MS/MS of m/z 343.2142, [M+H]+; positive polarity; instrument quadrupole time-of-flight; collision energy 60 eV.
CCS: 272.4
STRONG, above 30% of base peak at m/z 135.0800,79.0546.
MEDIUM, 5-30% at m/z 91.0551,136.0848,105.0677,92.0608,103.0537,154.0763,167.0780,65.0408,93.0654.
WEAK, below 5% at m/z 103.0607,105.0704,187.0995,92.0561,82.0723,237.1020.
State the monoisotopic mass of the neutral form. 342.2056
Parent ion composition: C19H27N4O2+
What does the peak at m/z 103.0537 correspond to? C8H7+
Which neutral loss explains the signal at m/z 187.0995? C9H16O2
Characteristic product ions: 91.0551 = benzyl/tropylium
Elemental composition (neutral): C19H26N4O2
Can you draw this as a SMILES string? COc1ccc(CNC2CCC(=O)N(C)C2c2ccnn2C)c(C)c1
